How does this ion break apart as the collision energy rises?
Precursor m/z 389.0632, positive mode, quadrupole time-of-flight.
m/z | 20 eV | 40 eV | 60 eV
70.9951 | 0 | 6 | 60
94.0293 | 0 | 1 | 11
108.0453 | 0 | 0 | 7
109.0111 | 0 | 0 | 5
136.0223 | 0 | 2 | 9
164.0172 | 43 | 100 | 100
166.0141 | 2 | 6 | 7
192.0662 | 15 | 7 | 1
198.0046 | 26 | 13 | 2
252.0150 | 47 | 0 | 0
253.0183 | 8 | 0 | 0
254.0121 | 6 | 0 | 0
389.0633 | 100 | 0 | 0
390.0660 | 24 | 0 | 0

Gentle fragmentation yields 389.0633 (C18H17N2O4S2+) as the main ion, while stronger fragmentation makes 164.0172 (C8H6NOS+) the main ion.
ADDUCT	[M+H]+
FRAGMENTS	252.0150 C11H10NO2S2+, 198.0046 C8H8NOS2+, 192.0662 C10H10NO3+, 164.0172 C8H6NOS+, 94.0293 C5H4NO+, 70.9951 C3H3S+
FORMULA	C18H16N2O4S2
SMILES	O=C(CCSCc1csc(-c2ccco2)n1)Nc1ccc2c(c1)OCO2
